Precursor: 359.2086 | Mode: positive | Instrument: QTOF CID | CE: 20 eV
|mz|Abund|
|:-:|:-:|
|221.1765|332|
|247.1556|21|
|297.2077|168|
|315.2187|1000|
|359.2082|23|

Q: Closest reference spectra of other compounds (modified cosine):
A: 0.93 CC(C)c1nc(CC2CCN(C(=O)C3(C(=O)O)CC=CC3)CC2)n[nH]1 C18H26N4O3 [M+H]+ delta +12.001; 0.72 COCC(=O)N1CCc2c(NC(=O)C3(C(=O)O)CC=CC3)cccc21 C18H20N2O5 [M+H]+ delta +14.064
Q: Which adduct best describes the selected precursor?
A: [M+H]+
Q: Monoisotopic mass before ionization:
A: 358.2005
Q: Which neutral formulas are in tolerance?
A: C16H33ClF2N2S (-2.2 ppm), C19H26N4O3 (+2.3 ppm), C13H28F2N4O5 (-4.1 ppm); 44 CHNOPSFCl formulas within 10 ppm
Q: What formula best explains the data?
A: C19H26N4O3
Q: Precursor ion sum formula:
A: C19H27N4O3+
Q: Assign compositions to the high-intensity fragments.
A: 315.2187 C18H27N4O+; 297.2077 C18H25N4+; 221.1765 C12H21N4+
Q: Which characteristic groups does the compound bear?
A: carboxylic acid, amide, pyrrolidine
Q: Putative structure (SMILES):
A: CC(C)c1n[nH]c(C2CN(C(=O)C3(C(=O)O)CC=CC3)CC2C2CC2)n1
